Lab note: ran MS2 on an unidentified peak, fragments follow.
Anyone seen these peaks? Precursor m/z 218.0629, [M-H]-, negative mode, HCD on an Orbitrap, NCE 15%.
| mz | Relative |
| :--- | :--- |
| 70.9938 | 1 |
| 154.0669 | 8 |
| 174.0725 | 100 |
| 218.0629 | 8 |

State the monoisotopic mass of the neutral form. 219.0707. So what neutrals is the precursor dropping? CO2 (carbon dioxide) to 174.0725. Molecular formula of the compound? C9H11F2NO3. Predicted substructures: carboxylic acid. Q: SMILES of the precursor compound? C(=O)(O)c1oc(C(C)(C)C)nc1C(F)F.
